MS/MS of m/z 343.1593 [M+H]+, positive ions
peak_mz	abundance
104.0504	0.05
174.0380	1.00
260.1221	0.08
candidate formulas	C18H22N4OS (+1.7 ppm), C12H25Cl2FN6 (+5.4 ppm), C10H18F4N8O (-5.7 ppm), C13H28FN2O3PS (-6.4 ppm), C15H26N4OS2 (-8.1 ppm); 53 CHNOPSFCl formulas within 10 ppm
formula	C18H22N4OS
smiles	O=C(NC1CC1)N1CCN(Cc2csc(-c3ccccc3)n2)CC1
instrument	Bruker timsTOF Pro 2
collision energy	40 eV
ccs	184.0
